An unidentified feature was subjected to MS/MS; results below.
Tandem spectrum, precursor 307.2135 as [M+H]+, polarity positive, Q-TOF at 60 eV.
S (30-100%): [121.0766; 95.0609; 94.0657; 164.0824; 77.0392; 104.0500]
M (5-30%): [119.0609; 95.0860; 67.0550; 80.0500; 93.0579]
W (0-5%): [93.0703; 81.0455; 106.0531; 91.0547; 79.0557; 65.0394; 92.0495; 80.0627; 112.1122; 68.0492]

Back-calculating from [M+H]+, 307.2135 - 1.0073 yields a neutral mass of 306.2062 Da.
11 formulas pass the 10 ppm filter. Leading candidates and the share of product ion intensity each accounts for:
C9H26N10S -0.1 ppm, 40%
C16H26N4O2 +2.1 ppm, 96%
C9H23FN10O +7.2 ppm, 41%
Since C16H26N4O2 explains more fragment intensity than any rival, it was chosen (+2.1 ppm, RDBE 6).
Explaining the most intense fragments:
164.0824 C8H10N3O+, loss of C8H17NO
121.0766 C7H9N2+, loss of C9H18N2O2
119.0609 C7H7N2+, loss of C9H20N2O2
104.0500 C7H6N+, loss of C9H21N3O2
95.0860 C7H11+, loss of C9H16N4O2
95.0609 C5H7N2+, loss of C11H20N2O2
94.0657 C6H8N+, loss of C10H19N3O2
77.0392 C6H5+, loss of C10H22N4O2
67.0550 C5H7+, loss of C11H20N4O2
Result: 1-[4-(methoxymethyl)cyclohexyl]-3-(4,5,6,7-tetrahydro-1H-1,3-benzodiazol-5-yl)urea | C16H26N4O2 | COCC1CCC(NC(=O)NC2CCc3[nH]cnc3C2)CC1
